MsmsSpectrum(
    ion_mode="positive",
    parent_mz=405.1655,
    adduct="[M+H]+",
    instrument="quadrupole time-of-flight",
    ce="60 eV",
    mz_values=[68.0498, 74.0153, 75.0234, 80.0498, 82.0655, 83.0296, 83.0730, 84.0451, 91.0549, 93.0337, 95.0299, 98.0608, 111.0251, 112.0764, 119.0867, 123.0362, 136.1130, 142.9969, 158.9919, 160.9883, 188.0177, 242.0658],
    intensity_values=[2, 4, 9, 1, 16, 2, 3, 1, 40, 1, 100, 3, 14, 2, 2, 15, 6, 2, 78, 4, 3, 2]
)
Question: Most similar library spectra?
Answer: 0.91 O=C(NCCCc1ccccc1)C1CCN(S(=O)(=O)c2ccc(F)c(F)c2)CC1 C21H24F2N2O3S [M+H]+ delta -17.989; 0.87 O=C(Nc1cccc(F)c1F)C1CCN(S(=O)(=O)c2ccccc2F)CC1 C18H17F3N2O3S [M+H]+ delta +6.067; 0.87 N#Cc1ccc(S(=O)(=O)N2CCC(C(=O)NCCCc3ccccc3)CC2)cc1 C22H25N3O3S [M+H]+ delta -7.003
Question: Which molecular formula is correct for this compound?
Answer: C21H25FN2O3S
Question: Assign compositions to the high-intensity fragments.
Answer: 158.9919 C6H4FO2S+; 95.0299 C6H4F+; 82.0655 C5H8N+; 75.0234 C6H3+; 74.0153 C6H2+
Question: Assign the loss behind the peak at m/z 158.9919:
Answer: C15H22N2O
Question: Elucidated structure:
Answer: O=S(=O)(c1ccccc1F)N1CCC(C(=O)NCCCc2ccccc2)CC1
